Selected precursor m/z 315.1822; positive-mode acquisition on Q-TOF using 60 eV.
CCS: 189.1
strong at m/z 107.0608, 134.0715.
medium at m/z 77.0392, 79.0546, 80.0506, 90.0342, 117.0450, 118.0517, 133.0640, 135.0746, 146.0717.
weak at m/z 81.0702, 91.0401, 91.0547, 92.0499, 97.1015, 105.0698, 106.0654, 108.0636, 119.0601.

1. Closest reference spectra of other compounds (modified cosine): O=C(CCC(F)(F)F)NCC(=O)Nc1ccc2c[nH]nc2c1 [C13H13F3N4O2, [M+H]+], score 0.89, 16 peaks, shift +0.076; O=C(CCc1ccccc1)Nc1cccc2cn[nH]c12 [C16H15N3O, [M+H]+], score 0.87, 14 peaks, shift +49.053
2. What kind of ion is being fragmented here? [M+H]+
3. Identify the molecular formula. C17H22N4O2
4. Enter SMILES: O=C(CCC1CCCC1)NCC(=O)Nc1ccc2c[nH]nc2c1
5. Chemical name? 3-cyclopentyl-N-{[(2H-indazol-6-yl)carbamoyl]methyl}propanamide
